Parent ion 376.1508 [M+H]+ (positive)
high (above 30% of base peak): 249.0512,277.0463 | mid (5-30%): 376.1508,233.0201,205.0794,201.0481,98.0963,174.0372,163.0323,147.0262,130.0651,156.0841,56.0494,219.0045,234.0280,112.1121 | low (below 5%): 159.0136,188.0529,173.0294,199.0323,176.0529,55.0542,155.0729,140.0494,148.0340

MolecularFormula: C19H25N3OS2. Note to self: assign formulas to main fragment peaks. 277.0463 C13H13N2OS2+; 249.0512 C12H13N2S2+; 233.0201 C11H9N2S2+; 205.0794 C11H13N2S+; 201.0481 C11H9N2S+; 174.0372 C10H8NS+; 163.0323 C8H7N2S+; 98.0963 C6H12N+. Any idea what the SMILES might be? CC1CCN(C(=O)CSc2ncnc3sc4c(c23)CCC(C)C4)CC1. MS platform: Orbitrap ID-X, MSn scans merged into one pseudo-MS2. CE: stepped or merged NCE 20/40/45/60.
